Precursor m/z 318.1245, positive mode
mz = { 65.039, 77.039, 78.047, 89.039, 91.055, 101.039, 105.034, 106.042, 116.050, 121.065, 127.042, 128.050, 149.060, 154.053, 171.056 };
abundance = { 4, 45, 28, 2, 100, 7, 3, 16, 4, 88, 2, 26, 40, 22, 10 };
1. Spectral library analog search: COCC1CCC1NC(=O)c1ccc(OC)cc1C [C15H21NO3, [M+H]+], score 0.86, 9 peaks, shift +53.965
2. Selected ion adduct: [M+H]+
3. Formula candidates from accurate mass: C13H20ClF4NO (+0.8 ppm), C19H15N3O2 (+2.5 ppm), C15H21ClFNO3 (-6.9 ppm), C13H26Cl2FNS (+7.9 ppm); 50 CHNOPSFCl formulas within 10 ppm
4. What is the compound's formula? C19H15N3O2
5. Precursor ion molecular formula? C19H16N3O2+
6. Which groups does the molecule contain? methoxy; benzene ring; pyridine
7. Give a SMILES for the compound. COc1ccc(-c2nc(-c3nccc4ccccc34)no2)c(C)c1
8. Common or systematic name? 1-[5-(4-methoxy-2-methylphenyl)-1,2,4-oxadiazol-3-yl]isoquinoline
9. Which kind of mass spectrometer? Bruker timsTOF Pro 2
10. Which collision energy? 60 eV
